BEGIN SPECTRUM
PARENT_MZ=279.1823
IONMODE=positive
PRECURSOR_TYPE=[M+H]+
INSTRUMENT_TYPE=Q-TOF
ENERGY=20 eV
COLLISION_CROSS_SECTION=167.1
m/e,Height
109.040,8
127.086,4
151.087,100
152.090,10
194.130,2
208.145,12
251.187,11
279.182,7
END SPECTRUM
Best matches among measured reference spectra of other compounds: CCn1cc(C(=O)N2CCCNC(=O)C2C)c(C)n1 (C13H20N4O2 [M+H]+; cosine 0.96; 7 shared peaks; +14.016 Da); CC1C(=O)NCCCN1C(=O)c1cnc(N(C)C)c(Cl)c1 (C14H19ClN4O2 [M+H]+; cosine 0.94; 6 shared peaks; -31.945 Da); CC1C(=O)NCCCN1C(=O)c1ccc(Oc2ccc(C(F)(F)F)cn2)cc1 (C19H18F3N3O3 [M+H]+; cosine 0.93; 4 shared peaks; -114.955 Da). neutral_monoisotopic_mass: 278.1743. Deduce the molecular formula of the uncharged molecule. C14H22N4O2. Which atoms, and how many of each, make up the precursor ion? C14H23N4O2+. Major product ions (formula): 251.187 C13H23N4O+; 208.145 C11H18N3O+; 151.087 C8H11N2O+; 127.086 C6H11N2O+; 109.040 C5H5N2O+. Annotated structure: Cc1c(C(=O)N2CCCNC(=O)C2C)cnn1C(C)C.
